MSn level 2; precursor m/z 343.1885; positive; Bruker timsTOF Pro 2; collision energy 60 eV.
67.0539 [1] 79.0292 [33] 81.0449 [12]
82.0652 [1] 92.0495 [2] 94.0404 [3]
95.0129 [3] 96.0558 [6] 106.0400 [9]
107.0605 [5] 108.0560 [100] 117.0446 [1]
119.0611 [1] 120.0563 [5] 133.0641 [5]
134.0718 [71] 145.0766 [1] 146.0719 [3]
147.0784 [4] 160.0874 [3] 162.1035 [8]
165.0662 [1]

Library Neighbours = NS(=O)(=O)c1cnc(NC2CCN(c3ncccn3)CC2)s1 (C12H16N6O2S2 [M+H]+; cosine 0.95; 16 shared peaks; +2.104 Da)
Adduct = [M+H]+
Candidate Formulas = C17H22N6O2 (+2.3 ppm), C16H27ClN4O2 (-3.0 ppm), C16H32ClFO2S (+4.9 ppm); 46 CHNOPSFCl formulas within 10 ppm
Formula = C17H22N6O2
Precursor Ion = C17H23N6O2+
Smiles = c1ccnc(N2CCC(NC(=O)c3ccc(=O)n(CCC)n3)CC2)n1
